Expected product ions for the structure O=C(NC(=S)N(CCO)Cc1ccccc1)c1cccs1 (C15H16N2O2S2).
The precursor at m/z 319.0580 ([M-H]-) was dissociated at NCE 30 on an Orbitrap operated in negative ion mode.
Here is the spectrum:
41.998|39 CNO-
57.975|52 CNS-
82.995|39 C4H3S-
126.001|34 C5H4NOS-
126.985|10
190.020|100 C9H6N2OS-
235.054|56 C11H11N2O2S-
319.057|23 C15H15N2O2S2-
